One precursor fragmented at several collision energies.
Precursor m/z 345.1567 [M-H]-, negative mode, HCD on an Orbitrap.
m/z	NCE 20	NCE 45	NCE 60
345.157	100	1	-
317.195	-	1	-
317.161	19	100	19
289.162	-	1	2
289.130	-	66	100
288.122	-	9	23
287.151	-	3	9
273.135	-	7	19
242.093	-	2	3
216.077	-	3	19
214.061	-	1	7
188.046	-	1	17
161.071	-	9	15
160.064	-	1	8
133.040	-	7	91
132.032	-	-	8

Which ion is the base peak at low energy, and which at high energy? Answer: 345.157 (C17H21N4O4-) and 289.130 (C14H17N4O3-), respectively.
{"fragments": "317.161 C16H21N4O3-; 289.130 C14H17N4O3-; 273.135 C14H17N4O2-; 216.077 C11H10N3O2-; 188.046 C9H6N3O2-; 161.071 C9H9N2O-; 133.040 C7H5N2O-", "formula": "C17H22N4O4", "smiles": "O=c1[nH]c2cc(C(=O)NCC3CN(C)CCO3)ccc2n(CC)c1=O"}
